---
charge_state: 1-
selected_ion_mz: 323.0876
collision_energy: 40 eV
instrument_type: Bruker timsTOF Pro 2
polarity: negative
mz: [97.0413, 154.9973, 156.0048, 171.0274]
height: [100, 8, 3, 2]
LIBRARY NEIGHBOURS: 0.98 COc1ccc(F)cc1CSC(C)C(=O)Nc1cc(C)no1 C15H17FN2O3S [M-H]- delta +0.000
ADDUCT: [M-H]-
FORMULA: C15H17FN2O3S
FRAGMENTS: 154.9973 C7H4FOS-; 97.0413 C4H5N2O-
GROUPS: amide, methoxy, thioether, benzene ring, aryl fluoride
SMILES: n1oc(NC(=O)C(C)SCc2ccc(OC)c(F)c2)cc1C
